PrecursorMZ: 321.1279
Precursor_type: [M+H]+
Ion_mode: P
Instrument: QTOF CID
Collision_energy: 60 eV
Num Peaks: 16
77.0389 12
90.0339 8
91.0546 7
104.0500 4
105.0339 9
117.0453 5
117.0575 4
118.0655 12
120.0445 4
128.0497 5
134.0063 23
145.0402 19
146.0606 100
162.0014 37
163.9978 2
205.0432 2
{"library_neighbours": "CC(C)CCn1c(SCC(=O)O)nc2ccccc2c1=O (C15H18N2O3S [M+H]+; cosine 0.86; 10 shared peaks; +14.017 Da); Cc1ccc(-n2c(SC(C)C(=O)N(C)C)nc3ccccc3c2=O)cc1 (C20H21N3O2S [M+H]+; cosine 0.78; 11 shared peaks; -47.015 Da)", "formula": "C16H20N2O3S", "smiles": "COC(=O)C(C)Sc1nc2ccccc2c(=O)n1CC(C)C"}
